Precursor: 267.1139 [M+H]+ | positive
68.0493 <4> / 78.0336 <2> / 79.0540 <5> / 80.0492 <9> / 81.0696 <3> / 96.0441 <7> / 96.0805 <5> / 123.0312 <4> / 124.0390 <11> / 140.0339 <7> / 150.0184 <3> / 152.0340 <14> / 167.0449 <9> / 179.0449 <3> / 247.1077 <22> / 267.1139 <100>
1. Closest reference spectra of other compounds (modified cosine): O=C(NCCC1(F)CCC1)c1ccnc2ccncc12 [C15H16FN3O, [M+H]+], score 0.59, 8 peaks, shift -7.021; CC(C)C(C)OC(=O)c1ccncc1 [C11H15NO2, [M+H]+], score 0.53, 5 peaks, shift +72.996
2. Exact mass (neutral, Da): 266.1067
3. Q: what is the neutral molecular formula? C13H15FN2O3
4. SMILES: O=C(O)c1cncc(C(=O)NC2CCCCC2F)c1
5. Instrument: Orbitrap ID-X, MSn scans merged into one pseudo-MS2
6. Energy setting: NCE 15/20/40/60 merged
